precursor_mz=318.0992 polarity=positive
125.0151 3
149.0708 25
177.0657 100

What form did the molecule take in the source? [M+H]+
Candidate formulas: C9H21ClFN5S2 (+2.6 ppm), C16H16ClN3O2 (-3.7 ppm), C9H15N7O4S (+4.1 ppm); 29 CHNOPSFCl formulas within 5 ppm
Formula: C16H16ClN3O2
MS2 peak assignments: 177.0657 C9H9N2O2+, 149.0708 C8H9N2O+
Degrees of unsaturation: 10
Top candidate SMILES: O=C(Cn1nc(C2CC2)ccc1=O)NCc1ccc(Cl)cc1
Instrument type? Orbitrap ID-X
Which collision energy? NCE 20%
